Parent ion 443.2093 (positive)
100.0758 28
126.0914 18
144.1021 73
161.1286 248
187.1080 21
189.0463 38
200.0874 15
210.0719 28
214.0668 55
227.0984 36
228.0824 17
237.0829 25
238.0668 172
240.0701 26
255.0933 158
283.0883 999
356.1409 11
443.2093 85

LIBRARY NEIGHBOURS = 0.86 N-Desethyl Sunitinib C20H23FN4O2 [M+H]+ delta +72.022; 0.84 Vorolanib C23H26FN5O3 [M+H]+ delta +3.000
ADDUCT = [M+H]+
NEUTRAL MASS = 442.2016
CANDIDATE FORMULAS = C23H27FN4O4 (+0.9 ppm), C18H31ClN8OS (-2.2 ppm), C18H28ClFN8O2 (+2.8 ppm); 80 CHNOPSFCl formulas within 5 ppm
FORMULA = C23H27FN4O4
DIAGNOSTIC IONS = 100.0758 = methylene-morpholinium
RDBE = 12
SMILES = Cc1[nH]c(C=C2C(=O)Nc3ccc(F)cc32)c(C)c1C(=O)NCC(O)CN1CCOCC1
INSTRUMENT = Orbitrap ID-X
COLLISION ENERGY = merged NCE 20/30/60
